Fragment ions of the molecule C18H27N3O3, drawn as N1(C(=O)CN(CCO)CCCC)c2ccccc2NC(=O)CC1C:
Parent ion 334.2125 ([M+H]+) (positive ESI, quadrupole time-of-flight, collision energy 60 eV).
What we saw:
large, over 30% at m/z 88.076 [C4H10NO+].
medium, 5 to 30% at m/z 74.060 [C3H8NO+]; 130.123 [C7H16NO+].
small, up to 5% at m/z 119.061 [C7H7N2+]; 135.092 [C8H11N2+]; 147.092 [C9H11N2+].
CCS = 180.1
